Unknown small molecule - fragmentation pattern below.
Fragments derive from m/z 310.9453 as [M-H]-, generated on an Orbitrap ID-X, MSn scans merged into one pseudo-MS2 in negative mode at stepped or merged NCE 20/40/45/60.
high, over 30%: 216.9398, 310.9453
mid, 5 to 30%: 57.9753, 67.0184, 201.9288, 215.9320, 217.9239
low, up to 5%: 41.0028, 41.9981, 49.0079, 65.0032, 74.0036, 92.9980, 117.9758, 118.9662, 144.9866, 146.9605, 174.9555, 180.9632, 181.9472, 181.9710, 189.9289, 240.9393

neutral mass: 311.9527
precursor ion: C12H5Cl2N2O2S-
fragments: 216.9398 C7H3Cl2N2S-; 201.9288 C7H2Cl2NS-; 67.0184 C4H3O-
diagnostic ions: 41.9981 = cyanate
formula: C12H6Cl2N2O2S
rdbe: 10
groups: amide, benzene ring, furan, thiazole, aryl chloride
smiles: Clc1ccc(Cl)c2sc(NC(=O)c3ccco3)nc12
